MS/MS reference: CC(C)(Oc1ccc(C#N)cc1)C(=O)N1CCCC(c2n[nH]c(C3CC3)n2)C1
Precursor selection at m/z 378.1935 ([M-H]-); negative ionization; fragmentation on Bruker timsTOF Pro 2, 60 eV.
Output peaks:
DOMINANT (30-100%) at m/z 118.029.
INTERMEDIATE (5-30%) at m/z 259.157 189.115.
MINOR (0-5%) at m/z 191.129 162.103 134.073 121.065 90.035.
